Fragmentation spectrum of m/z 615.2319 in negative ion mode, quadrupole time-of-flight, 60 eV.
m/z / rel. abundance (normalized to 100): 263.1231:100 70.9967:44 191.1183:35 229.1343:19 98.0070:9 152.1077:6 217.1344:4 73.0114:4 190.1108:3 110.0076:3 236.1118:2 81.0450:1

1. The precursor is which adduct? [2M-H]-
2. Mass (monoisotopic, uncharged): 308.1195
3. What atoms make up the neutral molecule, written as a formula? C15H20N2O3S
4. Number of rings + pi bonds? 7
5. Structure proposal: C1(C)CC2CC2CC1C(=O)NCc1nc(CC(=O)O)cs1
